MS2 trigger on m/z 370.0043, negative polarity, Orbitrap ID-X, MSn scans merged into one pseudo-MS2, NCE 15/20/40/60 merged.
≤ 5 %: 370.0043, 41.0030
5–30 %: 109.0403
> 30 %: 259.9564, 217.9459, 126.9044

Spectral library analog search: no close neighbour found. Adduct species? [M-H]-. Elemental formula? C13H14IN3O2. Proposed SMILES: CC1=NNC(=O)C(CC(=O)Nc2ccc(I)cc2)C1.
